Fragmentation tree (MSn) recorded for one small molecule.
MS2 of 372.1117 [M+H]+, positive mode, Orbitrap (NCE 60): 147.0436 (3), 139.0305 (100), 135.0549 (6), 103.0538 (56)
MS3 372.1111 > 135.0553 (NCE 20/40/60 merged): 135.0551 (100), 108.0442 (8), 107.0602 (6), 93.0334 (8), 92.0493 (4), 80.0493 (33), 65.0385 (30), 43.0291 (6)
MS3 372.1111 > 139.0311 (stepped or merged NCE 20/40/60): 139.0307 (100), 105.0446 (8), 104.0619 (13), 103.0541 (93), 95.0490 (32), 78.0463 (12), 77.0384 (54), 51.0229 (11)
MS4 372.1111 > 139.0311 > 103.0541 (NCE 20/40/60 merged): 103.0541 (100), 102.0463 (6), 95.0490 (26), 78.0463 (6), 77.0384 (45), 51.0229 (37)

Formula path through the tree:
C19H19ClN3O3+ -(C12H12ClNO2)-> C7H7N2O+
C19H19ClN3O3+ -(C11H11N3O3)-> C8H8Cl+ -(ClH)-> C8H7+
Question: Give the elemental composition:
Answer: C19H18ClN3O3
Question: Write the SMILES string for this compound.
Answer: O=C(CCC(=O)Nc1noc2ccccc12)NCCc1ccc(Cl)cc1
Question: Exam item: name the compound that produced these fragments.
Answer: N-(1,2-BENZOXAZOL-3-YL)-N'-[2-(4-CHLOROPHENYL)ETHYL]BUTANEDIAMIDE
